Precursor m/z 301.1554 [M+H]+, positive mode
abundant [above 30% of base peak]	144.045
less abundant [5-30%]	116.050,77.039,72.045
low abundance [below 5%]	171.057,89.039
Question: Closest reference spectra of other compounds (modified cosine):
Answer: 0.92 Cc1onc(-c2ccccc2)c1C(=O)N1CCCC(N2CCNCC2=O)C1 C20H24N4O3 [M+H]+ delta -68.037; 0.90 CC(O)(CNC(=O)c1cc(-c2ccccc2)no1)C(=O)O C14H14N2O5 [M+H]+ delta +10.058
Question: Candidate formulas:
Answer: C8H22FN6O3P (+2.1 ppm), C17H20N2O3 (+2.4 ppm), C10H25FN4OS2 (+9.1 ppm), C12H18F2N6O (-9.6 ppm); 32 CHNOPSFCl formulas within 10 ppm
Question: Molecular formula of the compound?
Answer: C17H20N2O3
Question: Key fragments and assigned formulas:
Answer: 171.057 C10H7N2O+; 144.045 C9H6NO+; 116.050 C8H6N+; 77.039 C6H5+; 72.045 C3H6NO+
Question: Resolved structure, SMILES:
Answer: CCC1(C)COCCN1C(=O)c1cc(-c2ccccc2)no1
Question: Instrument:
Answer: Bruker timsTOF Pro 2
Question: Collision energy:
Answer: 40 eV
Question: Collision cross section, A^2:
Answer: 173.6
